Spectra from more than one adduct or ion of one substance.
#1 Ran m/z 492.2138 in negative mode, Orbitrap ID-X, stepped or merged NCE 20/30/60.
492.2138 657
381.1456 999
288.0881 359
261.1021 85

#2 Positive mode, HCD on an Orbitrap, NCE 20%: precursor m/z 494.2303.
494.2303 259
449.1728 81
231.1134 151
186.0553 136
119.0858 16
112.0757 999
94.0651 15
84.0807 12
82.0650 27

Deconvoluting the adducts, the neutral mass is 493.2211 from 492.2138 as [M-H]-; 493.2230 from 494.2303 as [M+H]+.
{"formula": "C28H27N7O2", "fragments": "from the [M-H]- precursor, 381.1456 C22H17N6O-; 288.0881 C16H10N5O-; 261.1021 C17H13N2O-", "smiles": "CN(C)CC=CC(=O)Nc1cccc(C(=O)Nc2ccc(Nc3nccc(-c4cccnc4)n3)cc2)c1", "name": "JNK-IN-7"}
